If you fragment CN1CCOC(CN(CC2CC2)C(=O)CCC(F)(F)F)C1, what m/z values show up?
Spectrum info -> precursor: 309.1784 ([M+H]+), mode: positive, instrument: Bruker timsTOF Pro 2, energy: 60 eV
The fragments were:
Peak: 70.0653 / 65
Peak: 71.0726 / 22
Peak: 72.0805 / 21
Peak: 77.0197 / 36
Peak: 82.0647 / 28
Peak: 84.0805 / 22
Peak: 86.0962 / 43
Peak: 88.0756 / 23
Peak: 96.0811 / 26
Peak: 97.0262 / 31
Peak: 112.0761 / 53
Peak: 114.0917 / 100
CCS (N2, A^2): 169.8
